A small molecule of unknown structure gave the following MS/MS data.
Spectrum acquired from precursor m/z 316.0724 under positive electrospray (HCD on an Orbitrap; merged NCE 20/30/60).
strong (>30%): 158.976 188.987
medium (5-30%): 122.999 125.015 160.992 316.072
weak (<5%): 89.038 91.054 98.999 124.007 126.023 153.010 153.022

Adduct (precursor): [M+H]+. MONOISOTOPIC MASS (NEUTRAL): 315.0654. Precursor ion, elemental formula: C12H16Cl2N5O+. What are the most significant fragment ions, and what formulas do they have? 188.987 C8H7Cl2O+; 160.992 C7H7Cl2+; 158.976 C7H5Cl2+; 126.023 C7H7Cl+; 125.015 C7H6Cl+; 122.999 C7H4Cl+. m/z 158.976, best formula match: C7H5Cl2+. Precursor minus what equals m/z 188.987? C4H9N5. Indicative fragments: 125.015 = chlorobenzyl. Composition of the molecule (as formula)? C12H15Cl2N5O. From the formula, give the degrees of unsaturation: 7. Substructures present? methoxy, aniline nitrogen, benzene ring, aryl chloride. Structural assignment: CCCn1nnc(NCc2cc(Cl)cc(Cl)c2OC)n1. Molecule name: N-(3,5-dichloro-2-methoxybenzyl)-2-propyl-2H-tetrazol-5-amine.
